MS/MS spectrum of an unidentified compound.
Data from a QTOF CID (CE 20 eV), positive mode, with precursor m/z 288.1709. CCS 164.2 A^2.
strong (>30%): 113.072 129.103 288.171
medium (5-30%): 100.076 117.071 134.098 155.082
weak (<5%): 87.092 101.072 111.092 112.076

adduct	[M+H]+
formula	C16H21N3O2
smiles	CN1CCN(C(=O)NC2CC2c2ccccc2)CCC1=O
